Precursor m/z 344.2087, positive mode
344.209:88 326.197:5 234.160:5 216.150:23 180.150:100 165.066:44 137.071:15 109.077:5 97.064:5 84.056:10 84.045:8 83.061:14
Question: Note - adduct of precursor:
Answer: [M+H]+
Question: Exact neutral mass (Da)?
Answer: 343.2008
Question: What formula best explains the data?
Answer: C18H25N5O2
Question: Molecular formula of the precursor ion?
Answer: C18H26N5O2+
Question: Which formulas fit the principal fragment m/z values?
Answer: 216.150 C13H18N3+, 180.150 C10H18N3+, 165.066 C8H9N2O2+
Question: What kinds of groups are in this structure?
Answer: amide; pyrazole
Question: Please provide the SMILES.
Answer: O=C(CCc1nc(C2CC2)no1)Nc1cc(CC2CCCCC2)n[nH]1
Question: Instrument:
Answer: Bruker timsTOF Pro 2
Question: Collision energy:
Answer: 20/40/60 eV combined
Question: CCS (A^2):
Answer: 191.8
